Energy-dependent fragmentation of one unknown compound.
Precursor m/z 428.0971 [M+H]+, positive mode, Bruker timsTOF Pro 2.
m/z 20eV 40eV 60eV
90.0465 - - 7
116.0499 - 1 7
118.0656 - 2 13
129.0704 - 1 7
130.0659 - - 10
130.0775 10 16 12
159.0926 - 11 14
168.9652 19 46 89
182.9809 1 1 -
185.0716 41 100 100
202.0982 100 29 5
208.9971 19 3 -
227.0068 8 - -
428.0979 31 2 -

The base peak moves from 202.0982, C11H12N3O+, at the lowest energy to 185.0716, C11H9N2O+, at the highest.
Question: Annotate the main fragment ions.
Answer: 208.9971 C10H10Br+; 202.0982 C11H12N3O+; 185.0716 C11H9N2O+; 168.9652 C7H6Br+; 159.0926 C10H11N2+; 130.0775 C10H10+
Question: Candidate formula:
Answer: C21H22BrN3O2
Question: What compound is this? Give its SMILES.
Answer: c1cccc(-n2ncc(C(=O)NC(c3ccc(Br)cc3)C(C)CO)c2C)c1
Question: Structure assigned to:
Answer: N-[1-(4-bromophenyl)-3-hydroxy-2-methylpropyl]-5-methyl-1-phenyl-1H-pyrazole-4-carboxamide
